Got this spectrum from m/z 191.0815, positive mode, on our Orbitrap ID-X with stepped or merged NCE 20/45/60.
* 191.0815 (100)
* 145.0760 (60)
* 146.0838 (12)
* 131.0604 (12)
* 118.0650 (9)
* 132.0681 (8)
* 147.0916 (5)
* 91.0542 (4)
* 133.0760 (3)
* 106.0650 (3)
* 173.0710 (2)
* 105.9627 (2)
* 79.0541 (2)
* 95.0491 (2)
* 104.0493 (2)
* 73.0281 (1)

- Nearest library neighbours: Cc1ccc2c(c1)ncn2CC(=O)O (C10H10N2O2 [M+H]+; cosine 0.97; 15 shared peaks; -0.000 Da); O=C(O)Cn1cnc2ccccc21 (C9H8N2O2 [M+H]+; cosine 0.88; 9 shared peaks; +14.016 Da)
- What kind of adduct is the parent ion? [M+H]+
- Molecular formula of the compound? C10H10N2O2
- Major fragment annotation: 147.0916 C9H11N2+, 146.0838 C9H10N2+, 145.0760 C9H9N2+, 132.0681 C8H8N2+, 131.0604 C8H7N2+
- Can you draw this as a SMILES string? Cc1ccc2ncn(CC(=O)O)c2c1
